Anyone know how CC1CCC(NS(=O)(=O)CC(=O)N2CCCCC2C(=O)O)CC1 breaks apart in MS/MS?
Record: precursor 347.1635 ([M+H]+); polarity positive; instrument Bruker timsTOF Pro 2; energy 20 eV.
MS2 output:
    m/z (Th)    Abund [%]        label
======================================
     205.065          100
     251.070           85  C8H15N2O5S+
     234.043           80   C8H12NO5S+
     233.060           62  C8H13N2O4S+
     301.159           48 C14H25N2O3S+
     329.155           21 C15H25N2O4S+
     347.165           12 C15H27N2O5S+
     114.129           11      C7H16N+
     170.081            9    C8H12NO3+
     207.066            8
      97.102            8       C7H13+
     235.039            4
     253.063            4
      84.081            4      C5H10N+
     112.076            3     C6H10NO+
     154.088            3
     236.039            3
     188.040            2
     253.075            2
Ion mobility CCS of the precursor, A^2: 184.1
